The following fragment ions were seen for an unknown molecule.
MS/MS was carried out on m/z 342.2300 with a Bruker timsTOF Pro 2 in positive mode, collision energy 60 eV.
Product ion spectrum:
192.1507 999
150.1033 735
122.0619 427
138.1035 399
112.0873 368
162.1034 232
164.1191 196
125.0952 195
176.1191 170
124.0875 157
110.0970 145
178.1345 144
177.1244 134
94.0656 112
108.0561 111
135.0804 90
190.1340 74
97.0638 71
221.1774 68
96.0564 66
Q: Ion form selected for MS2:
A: [M+H]+
Q: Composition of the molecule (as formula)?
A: C19H27N5O
Q: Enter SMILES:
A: Cc1cc(C)c(C(=O)N2CC(c3nc(C(C)C)n[nH]3)C(C3CC3)C2)[nH]1
